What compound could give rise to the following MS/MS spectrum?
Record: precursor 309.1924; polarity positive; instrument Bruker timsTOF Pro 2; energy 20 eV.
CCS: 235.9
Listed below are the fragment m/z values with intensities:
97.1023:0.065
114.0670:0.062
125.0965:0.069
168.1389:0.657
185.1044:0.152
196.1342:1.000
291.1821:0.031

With [M+H]+ as the ion type, we get M = 309.1924 - 1.0073 = 308.1851.
15 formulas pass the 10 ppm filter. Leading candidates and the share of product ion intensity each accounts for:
C15H24N4O3 +0.9 ppm, 100%
C12H25FN4O4 -2.8 ppm, 100%
C10H25ClN8O +3.7 ppm, 100%
C9H25N8O2P +4.3 ppm, 100%
Tied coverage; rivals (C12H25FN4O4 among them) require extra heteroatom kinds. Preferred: C15H24N4O3, +0.9 ppm, RDBE 6.
Can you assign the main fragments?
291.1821 C15H23N4O2+, loss of water (H2O)
196.1342 C11H18NO2+, loss of C4H7N3O
185.1044 C7H13N4O2+, loss of C8H12O
168.1389 C10H18NO+, loss of C5H7N3O2
125.0965 C8H13O+, loss of C7H12N4O2
114.0670 C4H8N3O+, loss of C11H17NO2
97.1023 C7H13+, loss of C8H12N4O3
Conclusion: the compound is Cc1nc(CNC(=O)C(C)NC(=O)CC2CCCCC2)no1, formula C15H24N4O3.
